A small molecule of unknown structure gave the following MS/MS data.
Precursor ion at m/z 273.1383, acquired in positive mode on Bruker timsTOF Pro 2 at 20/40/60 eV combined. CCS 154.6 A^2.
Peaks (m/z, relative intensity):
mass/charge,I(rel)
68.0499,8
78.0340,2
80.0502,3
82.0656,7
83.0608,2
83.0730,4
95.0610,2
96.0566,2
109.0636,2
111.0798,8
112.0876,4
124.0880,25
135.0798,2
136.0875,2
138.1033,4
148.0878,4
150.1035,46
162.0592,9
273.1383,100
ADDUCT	[M+H]+
FORMULA	C11H20N4O2S
SMILES	N(CCS(C)(=O)=O)C1CCc2nc(CC)nn2C1
